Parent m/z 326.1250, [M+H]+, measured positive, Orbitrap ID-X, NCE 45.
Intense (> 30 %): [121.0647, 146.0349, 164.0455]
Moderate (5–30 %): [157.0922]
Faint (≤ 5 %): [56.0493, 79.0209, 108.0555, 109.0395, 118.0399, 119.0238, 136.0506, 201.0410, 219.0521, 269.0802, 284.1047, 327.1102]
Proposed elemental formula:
C16H15N5O3
Translate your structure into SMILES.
COc1ccc(CNC(=O)c2ccnc3c(C(N)=O)cnn23)cc1
